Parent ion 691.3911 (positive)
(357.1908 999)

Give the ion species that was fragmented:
[2M+Na]+
Which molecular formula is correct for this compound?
C17H26N4O3
Instrument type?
Bruker timsTOF Pro 2
Collision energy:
20 eV
Collision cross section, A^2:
266.3
